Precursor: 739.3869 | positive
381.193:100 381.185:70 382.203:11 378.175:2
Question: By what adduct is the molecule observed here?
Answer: [2M+Na]+
Question: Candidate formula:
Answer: C19H26N4O3
Question: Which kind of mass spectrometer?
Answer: Bruker timsTOF Pro 2
Question: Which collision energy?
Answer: 40 eV
Question: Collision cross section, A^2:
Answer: 258.0
